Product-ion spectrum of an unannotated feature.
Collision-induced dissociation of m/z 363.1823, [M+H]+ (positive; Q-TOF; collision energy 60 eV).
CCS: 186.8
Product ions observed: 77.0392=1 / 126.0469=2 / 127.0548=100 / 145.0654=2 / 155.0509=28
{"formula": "C21H22N4O2", "smiles": "Cn1ccc(NC(=O)C2CCCN(C(=O)c3cccc4ccccc34)C2)n1"}
